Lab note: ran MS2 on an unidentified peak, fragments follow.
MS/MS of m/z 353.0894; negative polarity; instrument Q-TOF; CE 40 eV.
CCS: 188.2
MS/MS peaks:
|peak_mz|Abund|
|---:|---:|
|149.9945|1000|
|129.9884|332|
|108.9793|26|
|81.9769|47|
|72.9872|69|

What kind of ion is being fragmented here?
[M-H]-
Determine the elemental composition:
C15H16F2N4O2S
Putative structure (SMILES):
COc1ccc(C(NC(=O)Nc2nnc(C(F)F)s2)C2CC2)cc1
